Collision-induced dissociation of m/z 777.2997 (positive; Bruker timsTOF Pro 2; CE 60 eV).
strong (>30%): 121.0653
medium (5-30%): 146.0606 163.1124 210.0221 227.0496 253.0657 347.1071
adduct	[2M+H]+
neutral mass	388.1457
formula	C20H24N2O4S
precursor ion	C40H49N4O8S2+
fragments	210.0221 C9H8NO3S+, 163.1124 C11H15O+, 121.0653 C8H9O+
rdbe	10
smiles	c1cc2c(cc1S(=O)(=O)NC(C)c1ccc(OC(C)C)cc1)C(=O)NCC2
